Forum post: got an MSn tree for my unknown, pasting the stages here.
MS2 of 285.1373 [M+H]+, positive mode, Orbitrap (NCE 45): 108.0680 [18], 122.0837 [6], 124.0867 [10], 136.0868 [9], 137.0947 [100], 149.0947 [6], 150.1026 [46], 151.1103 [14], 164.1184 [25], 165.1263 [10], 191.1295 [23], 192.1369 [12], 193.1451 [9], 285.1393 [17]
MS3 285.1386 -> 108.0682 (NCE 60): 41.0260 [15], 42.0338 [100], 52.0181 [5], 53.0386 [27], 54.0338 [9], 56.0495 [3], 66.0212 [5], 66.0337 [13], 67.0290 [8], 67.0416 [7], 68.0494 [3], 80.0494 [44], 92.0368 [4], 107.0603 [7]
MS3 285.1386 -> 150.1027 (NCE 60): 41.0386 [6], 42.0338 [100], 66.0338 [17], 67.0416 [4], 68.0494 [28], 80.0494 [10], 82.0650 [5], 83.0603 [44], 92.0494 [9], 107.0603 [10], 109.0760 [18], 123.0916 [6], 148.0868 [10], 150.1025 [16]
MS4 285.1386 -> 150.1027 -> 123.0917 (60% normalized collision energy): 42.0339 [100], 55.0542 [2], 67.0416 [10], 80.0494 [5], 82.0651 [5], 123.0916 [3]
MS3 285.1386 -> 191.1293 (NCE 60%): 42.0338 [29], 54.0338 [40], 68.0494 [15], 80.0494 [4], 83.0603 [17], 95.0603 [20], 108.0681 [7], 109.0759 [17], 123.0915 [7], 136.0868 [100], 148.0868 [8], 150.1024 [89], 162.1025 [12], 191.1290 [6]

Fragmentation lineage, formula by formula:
C12H21N4O2S+ -(C6H13N2O2S)-> C6H8N2+
C12H21N4O2S+ -(C4H9NO2S)-> C8H12N3+ -(CHN)-> C7H11N2+
C12H21N4O2S+ -(C2H6O2S)-> C10H15N4+
FORMULA: C12H20N4O2S
SMILES: CCS(=O)(=O)N1CCN(c2cc(C)nc(C)n2)CC1
